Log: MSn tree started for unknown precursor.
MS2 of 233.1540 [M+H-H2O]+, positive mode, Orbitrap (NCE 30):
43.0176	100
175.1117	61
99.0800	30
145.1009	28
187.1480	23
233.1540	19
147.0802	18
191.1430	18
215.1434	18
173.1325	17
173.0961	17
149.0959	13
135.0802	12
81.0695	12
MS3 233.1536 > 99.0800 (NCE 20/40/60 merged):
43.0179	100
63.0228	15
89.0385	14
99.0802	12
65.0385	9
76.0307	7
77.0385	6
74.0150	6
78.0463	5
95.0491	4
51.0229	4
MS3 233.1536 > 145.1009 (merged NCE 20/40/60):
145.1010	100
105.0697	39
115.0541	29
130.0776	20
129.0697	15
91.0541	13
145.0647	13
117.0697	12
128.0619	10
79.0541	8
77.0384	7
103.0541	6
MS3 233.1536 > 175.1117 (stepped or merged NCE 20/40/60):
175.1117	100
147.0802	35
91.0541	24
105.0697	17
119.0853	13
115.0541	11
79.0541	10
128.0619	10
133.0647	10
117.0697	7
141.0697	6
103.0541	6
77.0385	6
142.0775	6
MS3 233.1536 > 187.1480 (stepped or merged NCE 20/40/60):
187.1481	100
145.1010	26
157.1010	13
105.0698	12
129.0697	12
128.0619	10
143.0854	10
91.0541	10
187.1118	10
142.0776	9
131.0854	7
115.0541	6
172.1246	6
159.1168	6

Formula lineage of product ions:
C15H21O2+ -(C9H10O)-> C6H11O+
C15H21O2+ -(C4H8O2)-> C11H13+
C15H21O2+ -(C3H6O)-> C12H15O+
C15H21O2+ -(CH2O2)-> C14H19+
{"formula": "C15H22O3", "np_class": "Terpenoids; Sesquiterpenoids", "smiles": "CC1=CC(=O)C(=C(C)C)CC2(O)C1CCC2(C)O", "name": "Procurcumadiol", "reported_from": "Curcuma phaeocaulis, Curcuma longa"}
